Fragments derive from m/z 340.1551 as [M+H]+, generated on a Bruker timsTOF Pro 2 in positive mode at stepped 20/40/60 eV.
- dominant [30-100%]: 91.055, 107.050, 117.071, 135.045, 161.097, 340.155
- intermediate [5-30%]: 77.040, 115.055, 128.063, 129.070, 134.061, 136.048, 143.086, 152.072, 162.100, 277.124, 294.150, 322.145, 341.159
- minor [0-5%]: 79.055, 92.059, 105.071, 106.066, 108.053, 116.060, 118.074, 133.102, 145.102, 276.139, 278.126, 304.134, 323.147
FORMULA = C20H21NO4
SMILES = O=C(O)c1ccc(CNC(=O)C2CCC(Cc3ccccc3)O2)cc1
